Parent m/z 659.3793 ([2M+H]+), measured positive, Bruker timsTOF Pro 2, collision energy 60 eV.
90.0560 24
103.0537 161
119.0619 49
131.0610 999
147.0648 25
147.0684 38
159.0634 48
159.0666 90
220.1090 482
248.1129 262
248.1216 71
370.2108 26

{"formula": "C17H23N5O2", "fragments": "159.0666 C8H7N4+; 147.0684 C7H7N4+", "groups": "amide, benzene ring", "smiles": "CC(OC1CCCCC1)C(=O)NCc1ccc(-c2nnn[nH]2)cc1"}
